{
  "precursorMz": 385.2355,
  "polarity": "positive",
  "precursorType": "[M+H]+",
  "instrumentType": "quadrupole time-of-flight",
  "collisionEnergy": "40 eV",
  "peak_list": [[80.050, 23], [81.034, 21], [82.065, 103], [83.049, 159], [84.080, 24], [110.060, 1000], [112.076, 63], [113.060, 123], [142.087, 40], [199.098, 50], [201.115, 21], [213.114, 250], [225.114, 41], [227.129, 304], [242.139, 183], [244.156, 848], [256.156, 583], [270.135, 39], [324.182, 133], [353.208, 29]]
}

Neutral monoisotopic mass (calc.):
384.2274
Deduce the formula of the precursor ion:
C20H29N6O2+
Top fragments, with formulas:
256.156 C14H18N5+; 244.156 C13H18N5+; 227.129 C13H15N4+; 213.114 C12H13N4+; 110.060 C6H8NO+
Any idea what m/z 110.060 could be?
C6H8NO+
How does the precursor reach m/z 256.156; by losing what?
C6H11NO2
Elemental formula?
C20H28N6O2
Ring/double-bond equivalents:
10
Q: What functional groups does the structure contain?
amide; methoxy; secondary amine; piperidine; pyrrolidine; pyrazole; pyrimidine
Any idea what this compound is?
2-{1-[3-(methoxymethyl)pyrrolidine-3-carbonyl]piperidin-4-yl}-4-(1-methyl-1H-pyrazol-4-yl)pyrimidine
Translate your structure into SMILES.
N1CCC(COC)(C(=O)N2CCC(c3nccc(-c4cnn(C)c4)n3)CC2)C1
